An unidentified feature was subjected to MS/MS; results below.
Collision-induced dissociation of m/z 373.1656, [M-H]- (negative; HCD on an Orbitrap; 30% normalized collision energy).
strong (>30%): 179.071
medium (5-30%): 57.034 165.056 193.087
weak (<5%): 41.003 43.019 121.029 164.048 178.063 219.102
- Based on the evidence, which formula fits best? C21H26O6
- Candidate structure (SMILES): COc1cc(CCC(=O)CC(O)CCc2ccc(O)c(OC)c2)ccc1O
- Name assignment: (5S)-5-hydroxy-1,7-bis(4-hydroxy-3-methoxyphenyl)heptan-3-one
- In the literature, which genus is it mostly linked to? Zingiber
